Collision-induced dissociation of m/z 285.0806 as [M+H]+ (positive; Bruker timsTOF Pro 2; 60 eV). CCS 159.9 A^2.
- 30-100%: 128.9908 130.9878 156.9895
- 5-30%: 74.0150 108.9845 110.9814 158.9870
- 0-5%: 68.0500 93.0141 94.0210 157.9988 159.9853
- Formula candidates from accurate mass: C14H12N4OS (+0.5 ppm), C13H14ClFN2O2 (+1.9 ppm), C12H14FN2O3P (+2.5 ppm), C8H14F2N4O3S (-7.5 ppm), C7H17N4O4PS (+8.8 ppm); 40 CHNOPSFCl formulas within 10 ppm
- Elemental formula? C13H14ClFN2O2
- Report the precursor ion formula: C13H15ClFN2O2+
- Fragmentation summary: 128.9908 C6H3ClF+; 108.9845 C6H2Cl+; 94.0210 C6H3F+; 93.0141 C6H2F+; 74.0150 C6H2+
- Interpret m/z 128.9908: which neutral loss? C7H12N2O2
- Connectivity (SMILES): O=C(c1cccc(F)c1Cl)N1CCOC2CNCC21
